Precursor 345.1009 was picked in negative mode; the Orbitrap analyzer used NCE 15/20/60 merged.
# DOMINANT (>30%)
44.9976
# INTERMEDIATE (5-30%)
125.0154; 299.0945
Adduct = [M+HCOO]-
Candidate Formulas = C12H22F2O2S2 (-0.8 ppm), C17H17ClN2O (-0.8 ppm), C11H18F2O7 (+2.1 ppm), C15H21FOS2 (+3.0 ppm), C10H14ClFN8 (+4.3 ppm); 18 CHNOPSFCl formulas within 5 ppm
Formula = C17H17ClN2O
Fragments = 299.0945 C17H16ClN2O-
Smiles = O=C(Cc1ccc(Cl)cc1)NCc1cncc(C2CC2)c1
